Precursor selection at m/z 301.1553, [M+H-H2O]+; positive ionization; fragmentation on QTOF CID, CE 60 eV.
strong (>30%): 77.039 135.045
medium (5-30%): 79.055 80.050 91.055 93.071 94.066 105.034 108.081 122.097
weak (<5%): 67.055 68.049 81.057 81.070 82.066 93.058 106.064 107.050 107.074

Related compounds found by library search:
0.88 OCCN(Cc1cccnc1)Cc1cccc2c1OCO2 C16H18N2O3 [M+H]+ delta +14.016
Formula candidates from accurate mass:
C14H23FN2O5 (-1.6 ppm), C17H22N2O4 (+2.0 ppm), C14H26ClF3O2 (+3.9 ppm), C16H25F2O2P (+8.1 ppm); 33 CHNOPSFCl formulas within 10 ppm
State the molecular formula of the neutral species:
C17H22N2O4
MS2 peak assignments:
135.045 C8H7O2+; 105.034 C7H5O+; 77.039 C6H5+
Do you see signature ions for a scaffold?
135.045 = methylenedioxybenzyl or methoxybenzoyl; 91.055 = benzyl/tropylium; 77.039 = phenyl
Predicted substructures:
amide; alcohol; tertiary amine; benzene ring; pyrrolidine
What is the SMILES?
O=C(CN1CCC(O)(C2CC2)C1)NCc1ccc2c(c1)OCO2
Which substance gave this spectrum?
N-[(1,3-dioxaindan-5-yl)methyl]-2-(3-cyclopropyl-3-hydroxypyrrolidin-1-yl)acetamide
